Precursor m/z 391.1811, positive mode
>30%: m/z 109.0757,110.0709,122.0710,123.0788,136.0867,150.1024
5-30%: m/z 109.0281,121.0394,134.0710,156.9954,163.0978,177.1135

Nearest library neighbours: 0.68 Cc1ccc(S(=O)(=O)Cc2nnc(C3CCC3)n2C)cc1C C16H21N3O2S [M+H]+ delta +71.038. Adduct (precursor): [M+H]+. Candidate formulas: C19H26N4O3S (+3.2 ppm), C18H29Cl2FN4 (-3.9 ppm), C21H24F2N2O3 (-4.3 ppm); 54 CHNOPSFCl formulas within 5 ppm. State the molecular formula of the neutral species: C19H26N4O3S. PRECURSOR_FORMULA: C19H27N4O3S+. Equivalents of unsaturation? 9. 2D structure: CCCCOc1ccc(S(=O)(=O)N2CCN(c3ncncc3C)CC2)cc1. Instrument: Orbitrap ID-X. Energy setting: NCE 60.
